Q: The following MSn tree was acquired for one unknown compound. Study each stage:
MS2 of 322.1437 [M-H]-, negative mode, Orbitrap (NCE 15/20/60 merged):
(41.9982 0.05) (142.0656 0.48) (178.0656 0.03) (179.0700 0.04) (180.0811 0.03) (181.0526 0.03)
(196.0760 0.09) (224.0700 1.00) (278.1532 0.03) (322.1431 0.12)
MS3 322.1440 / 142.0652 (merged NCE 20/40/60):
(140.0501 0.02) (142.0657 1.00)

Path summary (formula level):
C20H20NO3-, minus C10H12O3 gives C10H8N-
State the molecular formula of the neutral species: C20H21NO3
Identify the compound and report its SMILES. O=C1CC(C(=O)Nc2cccc3ccccc23)C2(CCCCC2)O1
Library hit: N-(1-naphthyl)-2-oxo-1-oxaspiro[4.5]decane-4-carboxamide
